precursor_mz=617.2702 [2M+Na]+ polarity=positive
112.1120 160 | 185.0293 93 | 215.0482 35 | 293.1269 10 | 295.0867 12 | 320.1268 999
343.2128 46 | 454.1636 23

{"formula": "C15H23NO3S", "precursor_ion": "C30H46N2NaO6S2+", "rdbe": "5", "groups": "sulfonamide, benzene ring, piperidine", "smiles": "CCOc1ccc(S(=O)(=O)N2CCCCC2CC)cc1", "instrument": "Bruker timsTOF Pro 2", "collision_energy": "60 eV", "ccs": "259.8"}
